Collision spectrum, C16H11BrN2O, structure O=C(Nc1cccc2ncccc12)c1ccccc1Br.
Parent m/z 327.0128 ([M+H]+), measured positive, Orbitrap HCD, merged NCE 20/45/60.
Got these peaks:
Product m/z,rel. int.
94.041,0.06
117.058,0.04
118.065,0.03
144.068,0.28
145.076,0.02
146.060,0.42
171.056,0.02
182.944,0.58
327.013,1.00
